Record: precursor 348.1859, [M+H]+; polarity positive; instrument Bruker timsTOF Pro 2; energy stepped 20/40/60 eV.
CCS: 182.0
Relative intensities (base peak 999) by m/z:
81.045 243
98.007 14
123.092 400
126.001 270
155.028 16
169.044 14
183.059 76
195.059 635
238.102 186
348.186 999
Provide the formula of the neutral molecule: C17H25N5OS
Suggested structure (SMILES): C1CN(Cc2nccn2C(C)C)CCN(C(=O)c2csc(C)n2)C1
